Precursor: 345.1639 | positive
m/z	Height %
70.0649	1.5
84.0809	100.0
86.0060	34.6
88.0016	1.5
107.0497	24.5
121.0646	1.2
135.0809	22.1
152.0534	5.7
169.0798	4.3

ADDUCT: [M+H]+
FORMULA: C19H24N2O2S
FRAGMENTS: 152.0534 C8H10NS+, 135.0809 C9H11O+, 107.0497 C7H7O+, 86.0060 C3H4NS+, 84.0809 C5H10N+
GROUPS: amide; benzene ring; piperidine; thiazole
SMILES: CCOc1ccc(CCC(=O)N2CCCCC2c2nccs2)cc1
INSTRUMENT: Bruker timsTOF Pro 2
COLLISION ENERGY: 40 eV
CCS: 175.6
